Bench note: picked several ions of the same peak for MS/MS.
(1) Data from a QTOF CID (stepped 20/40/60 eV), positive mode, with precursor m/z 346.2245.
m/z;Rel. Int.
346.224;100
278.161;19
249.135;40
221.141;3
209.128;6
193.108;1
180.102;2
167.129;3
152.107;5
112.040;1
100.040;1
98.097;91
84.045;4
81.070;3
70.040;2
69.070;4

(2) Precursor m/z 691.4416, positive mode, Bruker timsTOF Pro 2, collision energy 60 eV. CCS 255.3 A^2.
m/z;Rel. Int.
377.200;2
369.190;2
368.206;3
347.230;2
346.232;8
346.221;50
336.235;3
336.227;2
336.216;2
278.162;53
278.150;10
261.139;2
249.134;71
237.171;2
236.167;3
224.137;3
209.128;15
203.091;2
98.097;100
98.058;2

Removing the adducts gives 345.2172 from 346.2245 as [M+H]+, 345.2172 from 691.4416 as [2M+H]+.
FORMULA: C18H27N5O2
FRAGMENTS: from the [M+H]+ precursor, 278.161 C13H20N5O2+; 249.135 C12H17N4O2+; 209.128 C11H17N2O2+; 152.107 C9H14NO+; 98.097 C6H12N+
SMILES: O=C(C1CC(=O)N(C2CCCC2)C1)N1CCC(Cn2cncn2)CC1
